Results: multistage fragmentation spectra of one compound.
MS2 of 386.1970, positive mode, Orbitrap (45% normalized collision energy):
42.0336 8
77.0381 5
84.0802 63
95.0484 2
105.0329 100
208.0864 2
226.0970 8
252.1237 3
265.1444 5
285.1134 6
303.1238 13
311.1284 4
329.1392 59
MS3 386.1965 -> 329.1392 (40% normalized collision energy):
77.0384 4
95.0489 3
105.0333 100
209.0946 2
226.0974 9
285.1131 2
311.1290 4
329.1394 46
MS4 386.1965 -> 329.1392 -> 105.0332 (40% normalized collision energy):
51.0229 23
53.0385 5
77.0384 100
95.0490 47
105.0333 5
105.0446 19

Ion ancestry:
C23H24N5O+ -(C3H7N)-> C20H17N4O+
- Which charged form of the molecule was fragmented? [M+H]+
- What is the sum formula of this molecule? C23H23N5O
- Which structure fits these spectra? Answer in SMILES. c1(-c2cc3cc(C)ccc3nc2N2CCN(C)CC2)noc(-c2ccccc2)n1
- Can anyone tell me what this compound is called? 6-methyl-2-(4-methylpiperazin-1-yl)-3-(5-phenyl-1,2,4-oxadiazol-3-yl)quinoline
